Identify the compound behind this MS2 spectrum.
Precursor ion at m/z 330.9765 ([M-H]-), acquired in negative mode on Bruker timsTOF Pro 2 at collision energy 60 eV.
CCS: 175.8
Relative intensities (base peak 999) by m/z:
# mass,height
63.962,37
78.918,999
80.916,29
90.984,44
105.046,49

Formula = C11H13BrN2O3S
Smiles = Brc1cc(C)cnc1NC(=O)C1CCS(=O)(=O)C1
Name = N-(3-bromo-5-methylpyridin-2-yl)-1,1-dioxo-1lambda6-thiolane-3-carboxamide
